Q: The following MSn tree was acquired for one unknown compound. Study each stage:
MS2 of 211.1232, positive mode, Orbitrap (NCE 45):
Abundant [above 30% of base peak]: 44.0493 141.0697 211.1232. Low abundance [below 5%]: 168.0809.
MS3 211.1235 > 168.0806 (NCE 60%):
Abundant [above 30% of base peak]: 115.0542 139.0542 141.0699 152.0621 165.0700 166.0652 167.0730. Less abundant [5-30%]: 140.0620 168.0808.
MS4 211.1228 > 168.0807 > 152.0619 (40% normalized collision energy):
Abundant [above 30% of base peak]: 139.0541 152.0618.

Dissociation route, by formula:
C14H15N2+ -(C2H5N)-> C12H10N+ -(H2N)-> C12H8+
1. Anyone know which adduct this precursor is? [M+H]+
2. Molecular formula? C14H14N2
3. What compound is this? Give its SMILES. c1ccc2c(CC3=NCCN3)cccc2c1
4. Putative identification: naphazoline
